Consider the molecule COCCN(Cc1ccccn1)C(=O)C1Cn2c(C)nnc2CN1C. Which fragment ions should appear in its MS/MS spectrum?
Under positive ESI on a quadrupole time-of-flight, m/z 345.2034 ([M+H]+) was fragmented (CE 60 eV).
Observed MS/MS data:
strong (>30%): 151.0985 110.0717 82.0651 92.0496 96.0559
medium (5-30%): 123.0920 149.0819 69.0446 134.0721 67.0419 83.0603 135.0923 80.0493 84.0554 106.0654 94.0527 118.0649 97.0638 122.0714 81.0574
CCS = 178.6
